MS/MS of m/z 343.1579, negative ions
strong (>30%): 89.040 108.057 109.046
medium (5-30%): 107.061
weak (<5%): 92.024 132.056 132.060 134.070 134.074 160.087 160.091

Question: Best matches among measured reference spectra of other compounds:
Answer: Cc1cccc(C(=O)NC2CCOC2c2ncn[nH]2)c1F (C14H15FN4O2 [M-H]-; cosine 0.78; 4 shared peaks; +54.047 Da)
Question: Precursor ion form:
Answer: [M-H]-
Question: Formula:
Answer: C18H21FN4O2
Question: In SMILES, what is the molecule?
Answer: Cc1nccc(NC2COCCC2NC(=O)c2cccc(F)c2C)n1
Question: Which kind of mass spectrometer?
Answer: Bruker timsTOF Pro 2
Question: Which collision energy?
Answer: 60 eV
Question: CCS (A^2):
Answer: 185.6
